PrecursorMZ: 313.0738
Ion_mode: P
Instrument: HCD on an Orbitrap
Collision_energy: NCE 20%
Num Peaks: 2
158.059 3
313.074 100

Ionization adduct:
[M+H]+
Give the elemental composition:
C17H13ClN2O2
Which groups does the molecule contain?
amide; benzene ring; pyridine; furan; aryl chloride
Structure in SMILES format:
O=C(NCc1ccc(-c2ccco2)nc1)c1ccccc1Cl
